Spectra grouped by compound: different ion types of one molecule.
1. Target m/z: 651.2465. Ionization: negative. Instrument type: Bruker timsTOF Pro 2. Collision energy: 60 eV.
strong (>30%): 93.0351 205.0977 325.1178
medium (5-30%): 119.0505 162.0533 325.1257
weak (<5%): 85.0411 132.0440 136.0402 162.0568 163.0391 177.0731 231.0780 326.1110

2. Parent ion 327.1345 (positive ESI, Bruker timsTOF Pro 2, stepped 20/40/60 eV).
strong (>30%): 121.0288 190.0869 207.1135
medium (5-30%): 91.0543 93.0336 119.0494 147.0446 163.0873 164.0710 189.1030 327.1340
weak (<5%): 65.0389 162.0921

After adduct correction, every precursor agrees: 326.1269 from 651.2465 as [2M-H]-; 326.1272 from 327.1345 as [M+H]+.
formula	C18H18N2O4
fragments	from the [2M-H]- precursor, 325.1178 C18H17N2O4-, 205.0977 C11H13N2O2-, 132.0440 C8H6NO-, 119.0505 C8H7O-, 93.0351 C6H5O-
smiles	O=C(NCCNC(=O)c1ccc2c(c1)COC2)c1ccc(O)cc1
